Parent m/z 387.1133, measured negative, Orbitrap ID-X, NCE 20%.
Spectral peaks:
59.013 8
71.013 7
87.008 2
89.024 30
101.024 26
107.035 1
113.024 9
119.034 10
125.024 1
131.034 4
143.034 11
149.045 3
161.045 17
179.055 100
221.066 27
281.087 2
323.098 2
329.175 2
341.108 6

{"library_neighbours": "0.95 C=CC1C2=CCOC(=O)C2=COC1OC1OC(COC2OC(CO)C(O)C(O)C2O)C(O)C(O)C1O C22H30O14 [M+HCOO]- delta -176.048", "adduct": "[M+HCOO]-", "formula": "C12H22O11", "diagnostic_ions": "113.024 = hexuronic-acid or hexose ring fragment; 59.013 = acetate or sugar cross-ring ion", "class": "Organic oxygen compounds / Organooxygen compounds", "smiles": "OCC1OC(OCC2OC(O)C(O)C(O)C2O)C(O)C(O)C1O", "name": "melibiose", "reported_from": "Escherichia coli, Homo sapiens, Gentiana lutea, among others"}
